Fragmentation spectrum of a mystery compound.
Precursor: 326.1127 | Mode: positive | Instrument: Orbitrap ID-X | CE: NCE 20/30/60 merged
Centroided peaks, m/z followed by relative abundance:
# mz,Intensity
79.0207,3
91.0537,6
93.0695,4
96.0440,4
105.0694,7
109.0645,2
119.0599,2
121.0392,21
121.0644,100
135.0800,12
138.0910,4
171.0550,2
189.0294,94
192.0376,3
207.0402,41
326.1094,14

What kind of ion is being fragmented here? [M+H]+. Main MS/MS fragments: 189.0294 C9H5N2O3+; 121.0644 C8H9O+; 105.0694 C8H9+. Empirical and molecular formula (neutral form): C17H15N3O4. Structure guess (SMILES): COc1ccccc1CNC(=O)c1c(O)nc2ccccn2c1=O.
